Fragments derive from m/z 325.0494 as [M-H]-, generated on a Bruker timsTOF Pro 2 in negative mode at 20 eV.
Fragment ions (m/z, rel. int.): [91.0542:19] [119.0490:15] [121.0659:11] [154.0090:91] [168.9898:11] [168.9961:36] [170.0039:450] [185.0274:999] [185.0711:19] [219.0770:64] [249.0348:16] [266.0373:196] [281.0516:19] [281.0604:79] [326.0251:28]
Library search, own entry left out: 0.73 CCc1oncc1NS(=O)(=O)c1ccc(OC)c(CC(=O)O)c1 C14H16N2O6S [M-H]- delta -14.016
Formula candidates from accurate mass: C13H14N2O6S (-1.8 ppm), C8H18Cl2F2N4OS (+6.2 ppm), C14H10ClF3N4 (+6.3 ppm); 100 CHNOPSFCl formulas within 10 ppm
So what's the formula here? C13H14N2O6S
Annotate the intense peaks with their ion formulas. 266.0373 C11H10N2O4S-, 185.0274 C8H9O3S-, 170.0039 C7H6O3S-
Best-matching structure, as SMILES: COc1ccc(CC(=O)O)cc1S(=O)(=O)Nc1cnoc1C
